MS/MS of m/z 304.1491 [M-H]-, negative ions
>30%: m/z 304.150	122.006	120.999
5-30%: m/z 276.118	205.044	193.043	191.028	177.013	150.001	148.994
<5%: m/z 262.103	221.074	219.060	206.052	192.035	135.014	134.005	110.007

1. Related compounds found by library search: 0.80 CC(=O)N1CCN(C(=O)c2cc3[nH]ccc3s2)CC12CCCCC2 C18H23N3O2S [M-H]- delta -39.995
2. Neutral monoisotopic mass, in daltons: 305.1562
3. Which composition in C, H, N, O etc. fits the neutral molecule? C16H23N3OS
4. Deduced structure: CCN(CCCN1CCCC1)C(=O)c1cc2[nH]ccc2s1
5. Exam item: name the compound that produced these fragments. N-ethyl-N-[3-(pyrrolidin-1-yl)propyl]-4H-thieno[3,2-b]pyrrole-2-carboxamide
6. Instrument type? Bruker timsTOF Pro 2
7. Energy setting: 40 eV
8. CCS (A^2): 176.6
